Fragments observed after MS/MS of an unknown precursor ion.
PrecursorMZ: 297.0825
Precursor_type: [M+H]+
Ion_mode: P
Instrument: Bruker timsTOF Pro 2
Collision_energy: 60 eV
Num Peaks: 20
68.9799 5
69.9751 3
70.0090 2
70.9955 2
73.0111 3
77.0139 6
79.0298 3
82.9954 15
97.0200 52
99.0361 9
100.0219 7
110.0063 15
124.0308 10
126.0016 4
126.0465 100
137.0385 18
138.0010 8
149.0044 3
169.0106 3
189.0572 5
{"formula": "C12H13FN4O2S", "name": "ethyl 2-{[(6-fluoropyrimidin-4-yl)amino]methyl}-5-methyl-1,3-thiazole-4-carboxylate", "smiles": "CCOC(=O)c1nc(CNc2cc(F)ncn2)sc1C"}
